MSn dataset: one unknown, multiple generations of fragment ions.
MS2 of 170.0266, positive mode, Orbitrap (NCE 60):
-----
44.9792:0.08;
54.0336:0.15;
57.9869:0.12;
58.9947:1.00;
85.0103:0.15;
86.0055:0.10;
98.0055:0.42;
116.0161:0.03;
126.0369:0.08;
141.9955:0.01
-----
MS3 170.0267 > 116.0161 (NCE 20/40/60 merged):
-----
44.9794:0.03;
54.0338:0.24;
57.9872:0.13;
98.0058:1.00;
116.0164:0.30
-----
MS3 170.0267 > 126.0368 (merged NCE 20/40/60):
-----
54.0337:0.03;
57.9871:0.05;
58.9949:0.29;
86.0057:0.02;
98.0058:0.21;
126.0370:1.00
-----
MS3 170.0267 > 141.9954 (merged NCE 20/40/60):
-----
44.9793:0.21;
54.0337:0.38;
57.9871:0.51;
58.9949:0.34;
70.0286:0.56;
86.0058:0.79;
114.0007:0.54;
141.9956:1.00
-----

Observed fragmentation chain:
C7H8NO2S+ -(C3H2O)-> C4H6NOS+
C7H8NO2S+ -(CO2)-> C6H8NS+
C7H8NO2S+ -(C2H4)-> C5H4NO2S+
{"adduct": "[M+H]+", "formula": "C7H7NO2S", "smiles": "O=C(O)c1cnc(C2CC2)s1", "name": "2-cyclopropyl-1,3-thiazole-5-carboxylic acid"}
